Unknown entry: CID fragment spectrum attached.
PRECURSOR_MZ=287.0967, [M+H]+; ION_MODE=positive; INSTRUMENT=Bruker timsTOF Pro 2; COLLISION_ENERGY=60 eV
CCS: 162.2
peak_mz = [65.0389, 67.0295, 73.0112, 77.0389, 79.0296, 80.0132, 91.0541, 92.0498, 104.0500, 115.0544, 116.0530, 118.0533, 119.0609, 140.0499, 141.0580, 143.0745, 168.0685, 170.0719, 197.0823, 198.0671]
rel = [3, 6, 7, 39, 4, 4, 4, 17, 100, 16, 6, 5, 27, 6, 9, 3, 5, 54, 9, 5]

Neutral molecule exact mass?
286.0888
Give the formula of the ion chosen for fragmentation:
C14H15N4OS+
Assigned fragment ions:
197.0823 C11H9N4+; 77.0389 C6H5+; 73.0112 C3H5S+
Identify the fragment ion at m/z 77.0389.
C6H5+
Which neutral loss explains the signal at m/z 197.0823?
C3H6OS
What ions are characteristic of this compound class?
77.0389 = phenyl
Formula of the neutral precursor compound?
C14H14N4OS
Double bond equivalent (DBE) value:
10
Which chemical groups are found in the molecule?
alcohol; thioether; benzene ring
What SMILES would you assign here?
CC(CO)Sc1ccc2nnc(-c3ccccc3)n2n1
Which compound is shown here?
2-({3-phenyl-[1,2,4]triazolo[4,3-b]pyridazin-6-yl}sulfanyl)propan-1-ol
